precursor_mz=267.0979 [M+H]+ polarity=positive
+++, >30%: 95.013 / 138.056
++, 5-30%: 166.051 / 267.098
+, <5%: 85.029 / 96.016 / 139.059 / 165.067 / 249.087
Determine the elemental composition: C12H14N2O5. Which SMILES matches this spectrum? c1coc(C(=O)NC(C)C(=O)NC2COC(=O)C2)c1. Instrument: Bruker timsTOF Pro 2. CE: 20/40/60 eV combined. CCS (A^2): 155.3.
